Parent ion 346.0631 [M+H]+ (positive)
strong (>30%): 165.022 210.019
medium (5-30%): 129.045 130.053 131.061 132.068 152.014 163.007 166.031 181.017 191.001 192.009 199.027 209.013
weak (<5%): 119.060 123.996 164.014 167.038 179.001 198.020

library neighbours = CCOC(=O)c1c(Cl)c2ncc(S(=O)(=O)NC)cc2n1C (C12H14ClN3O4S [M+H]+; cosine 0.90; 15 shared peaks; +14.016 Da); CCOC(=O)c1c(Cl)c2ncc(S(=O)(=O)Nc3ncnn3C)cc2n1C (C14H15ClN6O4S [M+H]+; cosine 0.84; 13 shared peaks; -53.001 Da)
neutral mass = 345.0550
candidate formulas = C13H22Cl2FNS2 (+1.0 ppm), C13H16ClN3O4S (+2.4 ppm), C14H17ClNO5P (+7.4 ppm), C10H11F4N3O6 (-7.5 ppm); 110 CHNOPSFCl formulas within 10 ppm
formula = C13H16ClN3O4S
fragments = 191.001 C9H4ClN2O+; 131.061 C8H7N2+; 129.045 C8H5N2+
smiles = CCOC(=O)c1c(Cl)c2ncc(S(=O)(=O)N(C)C)cc2n1C
instrument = Bruker timsTOF Pro 2
collision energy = 60 eV
ccs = 177.7
